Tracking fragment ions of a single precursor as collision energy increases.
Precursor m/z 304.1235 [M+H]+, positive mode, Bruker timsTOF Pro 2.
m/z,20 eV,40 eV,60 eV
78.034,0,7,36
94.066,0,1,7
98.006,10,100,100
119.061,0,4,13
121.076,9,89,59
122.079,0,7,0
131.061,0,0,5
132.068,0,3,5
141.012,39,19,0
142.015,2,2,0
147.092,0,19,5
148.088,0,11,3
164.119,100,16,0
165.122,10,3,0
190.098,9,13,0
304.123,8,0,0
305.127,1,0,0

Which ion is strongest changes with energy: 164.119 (C9H14N3+) at the low end, 98.006 (C4H4NS+) at the high end.
Which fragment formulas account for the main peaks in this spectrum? 190.098 C10H12N3O+, 164.119 C9H14N3+, 148.088 C8H10N3+, 147.092 C9H11N2+, 141.012 C5H5N2OS+, 121.076 C7H9N2+, 119.061 C7H7N2+, 98.006 C4H4NS+
Candidate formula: C14H17N5OS
Proposed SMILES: O=C(NCc1nccs1)N1CCN(c2ccccn2)CC1
